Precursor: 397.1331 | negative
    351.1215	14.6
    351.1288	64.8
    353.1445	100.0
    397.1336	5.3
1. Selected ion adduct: [M+HCOO]-
2. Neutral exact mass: 352.1347
3. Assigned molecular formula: C16H18F2N4O3
4. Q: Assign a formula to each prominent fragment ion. 353.1445 C16H19F2N4O3-; 351.1288 C16H17F2N4O3-
5. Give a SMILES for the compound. O=C(c1ccc2nnc(C(F)F)n2c1)N1CCOC2(CCOCC2)C1
6. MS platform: Bruker timsTOF Pro 2
7. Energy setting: 20 eV
8. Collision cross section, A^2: 186.5
